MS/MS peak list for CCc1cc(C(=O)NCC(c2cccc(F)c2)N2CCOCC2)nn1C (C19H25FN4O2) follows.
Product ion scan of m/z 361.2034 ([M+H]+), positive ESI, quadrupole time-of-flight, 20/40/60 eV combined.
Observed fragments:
dominant (above 30% of base peak): 137.072, 274.136 [C15H17FN3O+] | intermediate (5-30%): 361.204 [C19H26FN4O2+]
